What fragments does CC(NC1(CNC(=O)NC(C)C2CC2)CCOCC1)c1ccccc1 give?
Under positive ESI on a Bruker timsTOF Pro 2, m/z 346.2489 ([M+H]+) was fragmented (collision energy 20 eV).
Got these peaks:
S (30-100%): 105.071 [C8H9+],131.119 [C6H15N2O+],225.161 [C12H21N2O2+],242.187 [C12H24N3O2+],346.250 [C20H32N3O2+]
M (5-30%): 86.097 [C5H12N+],114.092 [C6H12NO+],157.098 [C7H13N2O2+]
